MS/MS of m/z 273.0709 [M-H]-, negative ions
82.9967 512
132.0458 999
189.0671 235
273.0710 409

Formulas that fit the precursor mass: C14H14N2O2S (+2.1 ppm), C6H19ClN6S2 (-7.1 ppm), C16H12F2O2 (-8.6 ppm); 39 CHNOPSFCl formulas within 10 ppm
Neutral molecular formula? C14H14N2O2S
Annotate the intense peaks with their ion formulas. 189.0671 C10H9N2O2-; 132.0458 C8H6NO-; 82.9967 C4H3S-
Annotated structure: CNC(=O)Cc1ccc(NC(=O)c2cccs2)cc1
Which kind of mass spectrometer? Bruker timsTOF Pro 2
CE: stepped 20/40/60 eV
Collision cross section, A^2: 169.1
